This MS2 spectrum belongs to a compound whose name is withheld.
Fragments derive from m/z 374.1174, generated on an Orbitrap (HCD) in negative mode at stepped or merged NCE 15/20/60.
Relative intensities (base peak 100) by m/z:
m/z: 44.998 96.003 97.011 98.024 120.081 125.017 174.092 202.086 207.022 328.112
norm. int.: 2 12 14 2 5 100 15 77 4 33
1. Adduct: [M+HCOO]-
2. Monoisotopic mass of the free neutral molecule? 329.1198
3. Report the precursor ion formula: C18H20N3O4S-
4. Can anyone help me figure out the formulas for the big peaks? 328.112 C17H18N3O2S-, 207.022 C9H7N2O2S-, 174.092 C11H12NO-, 125.017 C5H5N2S-, 120.081 C8H10N-
5. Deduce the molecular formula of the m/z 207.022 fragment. C9H7N2O2S-
6. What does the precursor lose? CH2O2 (formic acid from the adduct) to 328.112
7. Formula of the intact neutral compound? C17H19N3O2S
8. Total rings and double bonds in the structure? 10
9. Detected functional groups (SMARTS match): amide; benzene ring; thiophene
10. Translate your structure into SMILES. Cc1ccc(NC(=O)CCC(=O)NN=Cc2cccs2)cc1C
